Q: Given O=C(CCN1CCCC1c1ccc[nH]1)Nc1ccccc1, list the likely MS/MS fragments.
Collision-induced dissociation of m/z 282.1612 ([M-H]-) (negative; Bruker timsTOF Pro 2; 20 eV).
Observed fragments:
dominant (> 30 %) | 135.093 [C8H11N2-], 146.061 [C9H8NO-]
intermediate (5–30 %) | 163.087 [C9H11N2O-], 215.119 [C13H15N2O-], 282.162 [C17H20N3O-]
minor (≤ 5 %) | 92.051 [C6H6N-], 106.066 [C7H8N-]
Ion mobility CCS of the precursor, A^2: 167.4
